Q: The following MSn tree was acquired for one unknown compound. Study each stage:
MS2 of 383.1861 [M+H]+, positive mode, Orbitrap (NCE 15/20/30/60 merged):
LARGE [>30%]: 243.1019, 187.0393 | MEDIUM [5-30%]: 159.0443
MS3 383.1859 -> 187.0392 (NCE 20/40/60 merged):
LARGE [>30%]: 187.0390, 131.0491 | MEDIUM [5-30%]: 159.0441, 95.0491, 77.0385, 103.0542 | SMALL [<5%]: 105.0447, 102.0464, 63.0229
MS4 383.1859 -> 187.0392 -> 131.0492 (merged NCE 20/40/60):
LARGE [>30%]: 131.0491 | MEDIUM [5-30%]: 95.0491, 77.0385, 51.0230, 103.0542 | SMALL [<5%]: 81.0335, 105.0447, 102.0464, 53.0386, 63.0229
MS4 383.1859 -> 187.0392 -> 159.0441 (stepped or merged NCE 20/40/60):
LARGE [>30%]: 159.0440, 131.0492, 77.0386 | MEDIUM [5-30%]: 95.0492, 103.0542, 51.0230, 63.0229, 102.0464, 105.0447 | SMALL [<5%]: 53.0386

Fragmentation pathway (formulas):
C23H27O5+ -(C12H20O2)-> C11H7O3+ -(C2O2)-> C9H7O+
C23H27O5+ -(C12H20O2)-> C11H7O3+ -(CO)-> C10H7O2+
Formula	C23H26O5
Smiles	CC1(C)CC(=O)C2=C(C1)OC1=C(C(=O)CC(C)(C)C1)C2c1ccc(O)cc1O
